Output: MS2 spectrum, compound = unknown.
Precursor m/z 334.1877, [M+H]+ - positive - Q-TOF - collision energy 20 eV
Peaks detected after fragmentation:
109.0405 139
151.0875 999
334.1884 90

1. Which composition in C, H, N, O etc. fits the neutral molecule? C16H23N5O3
2. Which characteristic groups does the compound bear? amide, morpholine, pyrazole
3. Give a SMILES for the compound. o1nc(C)nc1C1C(C)OCCN1C(=O)c1cnn(C(C)C)c1C
